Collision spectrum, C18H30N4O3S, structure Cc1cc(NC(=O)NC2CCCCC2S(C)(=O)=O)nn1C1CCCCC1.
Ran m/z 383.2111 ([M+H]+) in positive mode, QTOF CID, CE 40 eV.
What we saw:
124.051|100
178.090|84
98.072|78
180.150|50
206.129|41
81.070|40
98.097|14
81.001|14
83.086|8
161.063|4
79.055|4
141.077|3
